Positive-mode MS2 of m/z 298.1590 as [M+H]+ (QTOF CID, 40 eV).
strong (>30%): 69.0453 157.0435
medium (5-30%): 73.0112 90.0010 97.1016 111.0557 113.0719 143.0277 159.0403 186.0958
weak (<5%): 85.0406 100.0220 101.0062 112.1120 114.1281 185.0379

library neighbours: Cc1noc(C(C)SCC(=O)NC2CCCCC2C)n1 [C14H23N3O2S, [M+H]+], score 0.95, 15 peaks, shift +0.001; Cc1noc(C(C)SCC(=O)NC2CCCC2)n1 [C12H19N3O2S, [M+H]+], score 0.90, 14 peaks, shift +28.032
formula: C14H23N3O2S
precursor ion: C14H24N3O2S+
fragments: 157.0435 C6H9N2OS+, 111.0557 C5H7N2O+, 97.1016 C7H13+, 90.0010 C2H4NOS+, 69.0453 C3H5N2+
smiles: Cc1noc(C(C)SCC(=O)NC2CCC(C)CC2)n1
